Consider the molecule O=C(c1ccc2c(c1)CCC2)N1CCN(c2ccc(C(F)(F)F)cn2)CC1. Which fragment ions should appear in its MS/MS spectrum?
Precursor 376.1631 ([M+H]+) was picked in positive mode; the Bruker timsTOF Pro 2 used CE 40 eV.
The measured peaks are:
145.0654	100 (C10H9O+)
117.0703	14 (C9H9+)
115.0547	7 (C9H7+)
91.0546	2 (C7H7+)
